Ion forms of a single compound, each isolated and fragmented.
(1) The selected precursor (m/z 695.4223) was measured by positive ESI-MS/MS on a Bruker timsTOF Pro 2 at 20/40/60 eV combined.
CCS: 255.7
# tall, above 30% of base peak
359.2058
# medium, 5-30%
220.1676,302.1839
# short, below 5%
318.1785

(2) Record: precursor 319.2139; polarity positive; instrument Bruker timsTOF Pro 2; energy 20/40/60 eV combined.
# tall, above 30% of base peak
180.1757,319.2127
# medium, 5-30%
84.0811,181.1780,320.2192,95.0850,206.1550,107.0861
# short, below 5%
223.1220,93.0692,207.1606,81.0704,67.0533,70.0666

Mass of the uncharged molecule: 336.2165 from 695.4223 as [2M+Na]+; 336.2172 from 319.2139 as [M+H-H2O]+.
Formula: C17H28N4O3
Fragments: from the [2M+Na]+ precursor, 359.2058 C17H28N4NaO3+, 220.1676 C12H23NNaO+
Smiles: Cc1nonc1CNC(=O)N1CCCCC1C1CC(C)CCC1O
